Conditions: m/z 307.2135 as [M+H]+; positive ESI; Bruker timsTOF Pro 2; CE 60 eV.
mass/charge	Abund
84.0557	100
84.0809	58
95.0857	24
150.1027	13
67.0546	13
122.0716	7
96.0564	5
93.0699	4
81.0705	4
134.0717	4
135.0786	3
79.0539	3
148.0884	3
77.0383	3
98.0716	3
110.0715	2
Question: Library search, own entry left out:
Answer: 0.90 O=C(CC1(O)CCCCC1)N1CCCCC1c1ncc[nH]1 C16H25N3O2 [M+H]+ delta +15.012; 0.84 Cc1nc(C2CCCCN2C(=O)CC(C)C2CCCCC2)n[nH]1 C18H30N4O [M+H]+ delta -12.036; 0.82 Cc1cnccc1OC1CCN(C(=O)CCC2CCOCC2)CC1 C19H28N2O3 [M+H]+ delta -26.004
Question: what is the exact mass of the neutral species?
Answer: 306.2056
Question: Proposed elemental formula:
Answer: C16H26N4O2
Question: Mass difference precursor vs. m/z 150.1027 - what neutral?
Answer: C8H15NO2
Question: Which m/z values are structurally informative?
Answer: 84.0809 = tetrahydropyridinium (piperidine type)
Question: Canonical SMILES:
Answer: C1CCC(O)(CC(=O)N2CCCCC2c2n[nH]c(C)n2)CC1
